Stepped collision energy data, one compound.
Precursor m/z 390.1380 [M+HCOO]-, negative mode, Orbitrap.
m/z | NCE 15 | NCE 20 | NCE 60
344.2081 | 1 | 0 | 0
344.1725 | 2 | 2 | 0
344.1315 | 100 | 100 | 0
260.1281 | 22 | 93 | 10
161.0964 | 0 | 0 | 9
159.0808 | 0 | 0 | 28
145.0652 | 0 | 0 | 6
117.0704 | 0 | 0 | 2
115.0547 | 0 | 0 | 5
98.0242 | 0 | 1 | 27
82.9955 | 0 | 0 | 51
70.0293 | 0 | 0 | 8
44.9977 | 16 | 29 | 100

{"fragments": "344.1315 C19H22NO3S-; 260.1281 C15H18NO3-; 159.0808 C11H11O-; 98.0242 C4H4NO2-; 82.9955 C4H3S-", "formula": "C19H23NO3S", "smiles": "OC(C)(CNC(=O)C1(c2ccccc2)CCOCC1)c1cccs1"}
